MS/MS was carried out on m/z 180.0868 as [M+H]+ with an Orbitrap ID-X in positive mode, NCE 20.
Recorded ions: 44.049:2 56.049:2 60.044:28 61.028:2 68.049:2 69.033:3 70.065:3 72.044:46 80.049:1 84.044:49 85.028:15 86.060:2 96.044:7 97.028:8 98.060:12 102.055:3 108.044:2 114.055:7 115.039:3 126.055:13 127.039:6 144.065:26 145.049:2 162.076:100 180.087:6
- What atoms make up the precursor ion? C6H14NO5+
- Give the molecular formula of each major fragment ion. 162.076 C6H12NO4+, 144.065 C6H10NO3+, 84.044 C4H6NO+, 72.044 C3H6NO+, 60.044 C2H6NO+
- Chemical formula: C6H13NO5
- Identify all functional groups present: aldehyde, alcohol, primary amine
- Structure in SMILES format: NC(C=O)C(O)C(O)C(O)CO
- Name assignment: 2-Amino-2-deoxymannose
- Known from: Escherichia coli
